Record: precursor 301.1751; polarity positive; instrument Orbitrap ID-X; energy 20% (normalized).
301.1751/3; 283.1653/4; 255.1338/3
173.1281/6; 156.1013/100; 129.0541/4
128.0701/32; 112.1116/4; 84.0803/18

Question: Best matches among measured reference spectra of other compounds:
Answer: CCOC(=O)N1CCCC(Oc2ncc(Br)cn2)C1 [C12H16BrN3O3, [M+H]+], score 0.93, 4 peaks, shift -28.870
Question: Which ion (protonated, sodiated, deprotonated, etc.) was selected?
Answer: [M+H]+
Question: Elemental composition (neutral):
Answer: C14H24N2O5
Question: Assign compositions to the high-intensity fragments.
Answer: 283.1653 C14H23N2O4+; 173.1281 C8H17N2O2+; 156.1013 C8H14NO2+; 129.0541 C6H9O3+; 128.0701 C6H10NO2+; 112.1116 C7H14N+; 84.0803 C5H10N+
Question: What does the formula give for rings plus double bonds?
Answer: 4
Question: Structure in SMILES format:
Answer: CCOC(=O)N1CCC(NC(=O)CC(C)CC(=O)O)CC1
